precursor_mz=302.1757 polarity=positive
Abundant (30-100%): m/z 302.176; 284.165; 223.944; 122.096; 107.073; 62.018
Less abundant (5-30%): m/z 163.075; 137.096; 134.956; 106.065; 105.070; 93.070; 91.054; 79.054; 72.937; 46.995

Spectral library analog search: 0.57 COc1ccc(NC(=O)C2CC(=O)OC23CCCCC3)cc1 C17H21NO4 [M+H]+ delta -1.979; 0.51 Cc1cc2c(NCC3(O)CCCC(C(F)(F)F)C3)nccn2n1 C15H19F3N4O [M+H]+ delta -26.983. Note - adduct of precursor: [M+H]+. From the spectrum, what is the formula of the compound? C18H23NO3. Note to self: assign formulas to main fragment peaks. 284.165 C18H22NO2+; 122.096 C8H12N+; 107.073 C7H9N+. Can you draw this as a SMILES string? C1CCCCC12OC(=O)CC2C(=O)Nc1cc(C)ccc1C. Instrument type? Orbitrap ID-X, MSn scans merged into one pseudo-MS2. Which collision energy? stepped or merged NCE 15/20/40/60.
